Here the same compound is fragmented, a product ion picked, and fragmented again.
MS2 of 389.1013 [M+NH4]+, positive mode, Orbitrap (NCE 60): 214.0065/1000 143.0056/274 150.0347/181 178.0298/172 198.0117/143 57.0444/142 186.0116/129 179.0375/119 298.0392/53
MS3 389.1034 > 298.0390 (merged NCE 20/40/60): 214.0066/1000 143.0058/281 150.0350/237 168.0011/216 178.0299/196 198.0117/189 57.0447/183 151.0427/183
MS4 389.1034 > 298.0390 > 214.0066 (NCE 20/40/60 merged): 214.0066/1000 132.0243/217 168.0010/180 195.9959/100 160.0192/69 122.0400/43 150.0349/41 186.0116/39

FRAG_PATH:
C15H19ClFN4O5+ -(C3H9NO2)-> C12H10ClFN3O3+
Question: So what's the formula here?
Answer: C15H15ClFN3O5
Question: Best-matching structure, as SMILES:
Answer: c1nn(C)c(=O)n(-c2cc(OC(C)C(=O)OCC)c(Cl)cc2F)c1=O
